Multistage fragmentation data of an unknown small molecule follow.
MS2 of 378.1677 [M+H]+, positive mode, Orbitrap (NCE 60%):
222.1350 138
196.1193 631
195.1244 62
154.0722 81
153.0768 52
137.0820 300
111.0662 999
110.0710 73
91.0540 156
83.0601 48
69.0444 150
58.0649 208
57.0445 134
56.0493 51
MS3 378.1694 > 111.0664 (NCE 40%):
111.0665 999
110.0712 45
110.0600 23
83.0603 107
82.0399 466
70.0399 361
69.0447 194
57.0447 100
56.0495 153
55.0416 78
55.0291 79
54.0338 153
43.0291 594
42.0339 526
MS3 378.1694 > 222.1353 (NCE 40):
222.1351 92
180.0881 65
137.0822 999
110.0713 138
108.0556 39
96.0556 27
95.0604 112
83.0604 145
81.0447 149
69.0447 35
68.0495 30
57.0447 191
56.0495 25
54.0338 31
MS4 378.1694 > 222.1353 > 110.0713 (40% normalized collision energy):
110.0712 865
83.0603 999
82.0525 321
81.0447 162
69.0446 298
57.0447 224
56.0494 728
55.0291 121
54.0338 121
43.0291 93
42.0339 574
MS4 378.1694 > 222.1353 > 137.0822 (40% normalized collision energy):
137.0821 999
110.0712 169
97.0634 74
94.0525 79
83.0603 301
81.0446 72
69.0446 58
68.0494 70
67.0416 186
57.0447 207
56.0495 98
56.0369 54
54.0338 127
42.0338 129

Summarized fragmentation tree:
C18H25ClN5O2+ -(C14H18ClNO2)-> C4H7N4+
C18H25ClN5O2+ -(C8H9ClO)-> C10H16N5O+ -(C4H7NO)-> C6H9N4+
Q: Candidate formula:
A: C18H24ClN5O2
Q: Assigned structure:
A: C1(Oc2ccccc2Cl)CCN(c2nnc(C(=O)NC(C)C)n2C)CC1
